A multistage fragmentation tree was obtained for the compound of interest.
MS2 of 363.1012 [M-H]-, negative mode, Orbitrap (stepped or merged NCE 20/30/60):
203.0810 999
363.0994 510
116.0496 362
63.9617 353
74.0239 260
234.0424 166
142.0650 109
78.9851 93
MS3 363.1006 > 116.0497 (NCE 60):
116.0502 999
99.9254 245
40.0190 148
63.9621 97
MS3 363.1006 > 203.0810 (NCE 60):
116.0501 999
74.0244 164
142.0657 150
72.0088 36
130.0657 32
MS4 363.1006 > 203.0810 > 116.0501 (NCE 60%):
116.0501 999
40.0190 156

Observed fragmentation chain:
C17H19N2O5S- -(C9H13NO5S)-> C8H6N-
C17H19N2O5S- -(C6H8O3S)-> C11H11N2O2- -(C3H5NO2)-> C8H6N-
Q: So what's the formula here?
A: C17H20N2O5S
Q: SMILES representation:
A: O=C(CC1CCS(=O)(=O)C1)NC(Cc1c[nH]c2ccccc12)C(=O)O
